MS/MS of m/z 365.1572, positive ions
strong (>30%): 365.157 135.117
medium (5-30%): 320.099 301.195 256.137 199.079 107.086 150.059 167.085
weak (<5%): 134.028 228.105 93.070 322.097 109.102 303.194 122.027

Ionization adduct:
[M+H]+
Which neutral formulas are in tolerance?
C11H25FN2O10 (+1.6 ppm), C15H28N2O4S2 (+2.4 ppm), C16H27ClFN2O2P (+4.5 ppm), C11H24N8O2S2 (+9.8 ppm); 85 CHNOPSFCl formulas within 10 ppm
Based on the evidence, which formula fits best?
C15H28N2O4S2
Hydrogen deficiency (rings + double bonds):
3
Canonical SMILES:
CN(C)S(=O)(=O)CCCN1C2CC3CCC2(CS1(=O)=O)C3(C)C
Instrument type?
Bruker timsTOF Pro 2
CE:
20 eV
CCS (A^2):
175.4
